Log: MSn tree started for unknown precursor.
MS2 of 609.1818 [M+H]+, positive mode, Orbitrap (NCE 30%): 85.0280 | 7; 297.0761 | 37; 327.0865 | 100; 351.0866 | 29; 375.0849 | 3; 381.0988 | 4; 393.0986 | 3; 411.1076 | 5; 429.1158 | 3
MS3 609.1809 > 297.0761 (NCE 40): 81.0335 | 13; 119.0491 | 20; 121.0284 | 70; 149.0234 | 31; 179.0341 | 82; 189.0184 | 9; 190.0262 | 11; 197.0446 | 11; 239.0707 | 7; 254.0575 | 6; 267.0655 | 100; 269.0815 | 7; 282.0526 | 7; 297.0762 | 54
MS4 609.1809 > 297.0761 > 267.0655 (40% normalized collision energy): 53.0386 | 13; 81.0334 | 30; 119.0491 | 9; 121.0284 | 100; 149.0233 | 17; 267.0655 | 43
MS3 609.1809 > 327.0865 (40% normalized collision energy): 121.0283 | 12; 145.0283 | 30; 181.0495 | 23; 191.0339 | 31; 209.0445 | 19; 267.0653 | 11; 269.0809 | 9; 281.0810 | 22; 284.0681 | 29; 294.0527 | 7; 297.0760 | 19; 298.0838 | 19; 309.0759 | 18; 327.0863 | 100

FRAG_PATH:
C28H33O15+ -(C11H20O10)-> C17H13O5+ -(CH2O)-> C16H11O4+
C28H33O15+ -(C10H18O9)-> C18H15O6+
- What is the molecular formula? C28H32O15
- What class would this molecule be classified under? Flavonoids / Flavonoid glycosides
- Structural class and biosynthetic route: Shikimates and Phenylpropanoids; Flavonoids; Flavones
- Name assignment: Spinosin
- Putative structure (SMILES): OC1C(OC2C(c3c(OC)cc4oc(-c5ccc(O)cc5)cc(=O)c4c3O)OC(CO)C(O)C2O)OC(CO)C(O)C1O
- Taxa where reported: Ziziphus jujuba, Ziziphus spina-christi
